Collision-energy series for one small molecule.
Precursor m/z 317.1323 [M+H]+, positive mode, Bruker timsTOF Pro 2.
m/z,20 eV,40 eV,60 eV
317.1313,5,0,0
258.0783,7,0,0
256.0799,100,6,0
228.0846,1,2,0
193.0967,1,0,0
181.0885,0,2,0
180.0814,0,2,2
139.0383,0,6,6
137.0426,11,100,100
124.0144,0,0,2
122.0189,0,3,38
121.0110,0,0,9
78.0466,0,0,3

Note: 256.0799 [C15H14NOS+] is the top peak at low CE, replaced by 137.0426 [C8H9S+] once the energy is high.
Question: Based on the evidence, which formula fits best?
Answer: C17H20N2O2S
Question: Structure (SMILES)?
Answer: CSc1ccc(CNc2cccc(C(=O)NCCO)c2)cc1
Question: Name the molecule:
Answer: N-(2-hydroxyethyl)-3-({[4-(methylsulfanyl)phenyl]methyl}amino)benzamide
